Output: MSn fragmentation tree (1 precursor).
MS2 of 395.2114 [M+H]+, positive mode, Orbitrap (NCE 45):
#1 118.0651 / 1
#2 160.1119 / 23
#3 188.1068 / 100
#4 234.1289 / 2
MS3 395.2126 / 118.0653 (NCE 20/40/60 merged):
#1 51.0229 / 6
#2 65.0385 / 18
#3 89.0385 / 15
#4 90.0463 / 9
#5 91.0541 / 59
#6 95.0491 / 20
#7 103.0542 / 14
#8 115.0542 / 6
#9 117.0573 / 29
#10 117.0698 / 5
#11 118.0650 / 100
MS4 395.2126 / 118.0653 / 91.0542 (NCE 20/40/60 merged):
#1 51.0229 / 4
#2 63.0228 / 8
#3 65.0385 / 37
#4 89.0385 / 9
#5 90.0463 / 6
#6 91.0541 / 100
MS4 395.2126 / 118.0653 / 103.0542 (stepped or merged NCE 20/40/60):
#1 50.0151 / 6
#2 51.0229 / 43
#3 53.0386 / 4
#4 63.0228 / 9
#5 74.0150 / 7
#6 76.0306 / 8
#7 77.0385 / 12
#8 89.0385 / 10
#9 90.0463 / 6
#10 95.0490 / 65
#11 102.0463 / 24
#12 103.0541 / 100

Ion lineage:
C24H28FN2O2+, minus C16H20FNO2 gives C8H8N+, minus CHN gives C7H7+
C24H28FN2O2+, minus C16H20FNO2 gives C8H8N+, minus HN gives C8H7+
Provide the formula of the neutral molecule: C24H27FN2O2. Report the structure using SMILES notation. CC1(C)C(=O)N(CCN2CCC(C(=O)c3ccc(F)cc3)CC2)c2ccccc21.
